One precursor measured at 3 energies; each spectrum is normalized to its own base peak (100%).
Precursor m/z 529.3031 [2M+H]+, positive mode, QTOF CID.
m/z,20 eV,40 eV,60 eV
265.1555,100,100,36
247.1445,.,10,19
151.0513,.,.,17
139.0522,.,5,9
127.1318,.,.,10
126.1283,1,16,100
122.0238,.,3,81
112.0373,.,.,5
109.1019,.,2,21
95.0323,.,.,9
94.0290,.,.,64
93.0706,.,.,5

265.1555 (C14H21N2O3+) is most intense at low collision energy but is overtaken by 126.1283 (C8H16N+) at high collision energy.
fragments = 265.1555 C14H21N2O3+; 247.1445 C14H19N2O2+; 151.0513 C7H7N2O2+; 126.1283 C8H16N+; 122.0238 C6H4NO2+; 109.1019 C8H13+; 94.0290 C5H4NO+
formula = C14H20N2O3
smiles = CCC1(CO)CCCN(C(=O)c2cccc(=O)[nH]2)C1
